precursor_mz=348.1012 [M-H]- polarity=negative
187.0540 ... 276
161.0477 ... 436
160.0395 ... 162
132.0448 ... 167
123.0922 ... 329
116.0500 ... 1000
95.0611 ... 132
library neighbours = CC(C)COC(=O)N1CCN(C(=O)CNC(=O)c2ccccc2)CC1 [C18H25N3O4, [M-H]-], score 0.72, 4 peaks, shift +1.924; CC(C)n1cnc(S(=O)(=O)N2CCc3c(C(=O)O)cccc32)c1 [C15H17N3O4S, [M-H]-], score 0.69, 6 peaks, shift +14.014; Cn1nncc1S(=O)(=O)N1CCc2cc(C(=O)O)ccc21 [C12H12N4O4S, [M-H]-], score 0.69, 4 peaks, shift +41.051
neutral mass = 349.1096
formula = C16H19N3O4S
rdbe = 9
smiles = CCn1nc(C)c(S(=O)(=O)N2CCc3cc(C(=O)O)ccc32)c1C
instrument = Orbitrap ID-X
collision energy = NCE 60
